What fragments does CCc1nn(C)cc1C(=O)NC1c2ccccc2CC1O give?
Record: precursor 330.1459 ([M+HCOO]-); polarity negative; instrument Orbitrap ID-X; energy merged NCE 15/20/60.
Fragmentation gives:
41.9981 6
44.9977 100
256.1450 7
266.1294 8
284.1404 79
